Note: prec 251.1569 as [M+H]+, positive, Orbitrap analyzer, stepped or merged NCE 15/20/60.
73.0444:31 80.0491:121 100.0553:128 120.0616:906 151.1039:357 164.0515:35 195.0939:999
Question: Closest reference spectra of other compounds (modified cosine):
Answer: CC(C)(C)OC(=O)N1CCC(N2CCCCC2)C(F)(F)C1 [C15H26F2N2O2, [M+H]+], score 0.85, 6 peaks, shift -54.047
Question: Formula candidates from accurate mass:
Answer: C12H24FO2P (-0.7 ppm), C11H20F2N2O2 (+1.4 ppm), C13H24ClFO (-1.4 ppm), C14H22N2S (-3.0 ppm), C16H23Cl (+3.2 ppm)
Question: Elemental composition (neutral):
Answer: C11H20F2N2O2
Question: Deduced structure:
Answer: CNCC1CC(F)(F)CN1C(=O)OC(C)(C)C
Question: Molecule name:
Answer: (S)-1-Boc-2-(methylaminomethyl)-4,4-difluoropyrrolidine
